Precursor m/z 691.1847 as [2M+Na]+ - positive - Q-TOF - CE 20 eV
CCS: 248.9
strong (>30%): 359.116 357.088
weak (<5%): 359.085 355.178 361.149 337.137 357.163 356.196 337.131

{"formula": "C16H18N2O4S"}
